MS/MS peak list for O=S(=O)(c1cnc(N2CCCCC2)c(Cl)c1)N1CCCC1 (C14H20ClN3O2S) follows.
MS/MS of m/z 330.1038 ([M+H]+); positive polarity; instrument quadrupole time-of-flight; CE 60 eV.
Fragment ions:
m/z 84.082 38.3% C5H10N+, 111.995 27.9% C5H3ClN+, 119.062 31.0%, 140.014 39.4%, 141.022 100.0% C6H6ClN2+, 154.032 27.2%, 181.053 35.7% C9H10ClN2+, 182.061 52.9%.
Collision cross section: 178.9
